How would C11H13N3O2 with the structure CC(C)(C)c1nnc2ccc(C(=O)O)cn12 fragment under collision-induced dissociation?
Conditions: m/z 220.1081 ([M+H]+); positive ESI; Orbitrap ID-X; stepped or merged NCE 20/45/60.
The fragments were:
>30% | 220.108
5-30% | 64.018	93.044	119.024	136.050	164.045	176.118
